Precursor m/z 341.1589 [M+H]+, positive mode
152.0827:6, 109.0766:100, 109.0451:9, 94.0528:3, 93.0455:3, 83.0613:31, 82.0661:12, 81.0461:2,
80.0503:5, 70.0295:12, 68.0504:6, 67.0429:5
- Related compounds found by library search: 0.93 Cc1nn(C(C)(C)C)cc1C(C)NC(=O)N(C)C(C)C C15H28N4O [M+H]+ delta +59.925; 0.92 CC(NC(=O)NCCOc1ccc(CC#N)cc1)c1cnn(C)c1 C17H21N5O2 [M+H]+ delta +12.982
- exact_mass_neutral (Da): 340.1511
- Chemical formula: C16H19F3N4O
- Main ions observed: 152.0827 C7H10N3O+; 83.0613 C4H7N2+; 70.0295 C3H4NO+
- RDBE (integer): 8
- What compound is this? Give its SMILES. CC(NC(=O)NCC(c1ccccc1)C(F)(F)F)c1cnn(C)c1
- MS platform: Bruker timsTOF Pro 2
- Collision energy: 60 eV
- Collision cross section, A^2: 179.7
